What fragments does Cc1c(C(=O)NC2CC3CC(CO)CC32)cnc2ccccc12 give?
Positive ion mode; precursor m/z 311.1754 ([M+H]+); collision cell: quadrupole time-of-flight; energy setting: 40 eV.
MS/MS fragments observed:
170.0606 (100, C11H8NO+), 142.0657 (25, C10H8N+), 115.0548 (9), 172.0763 (7, C11H10NO+), 311.1764 (4, C19H23N2O2+), 79.0545 (3, C6H7+), 187.0873 (3, C11H11N2O+)
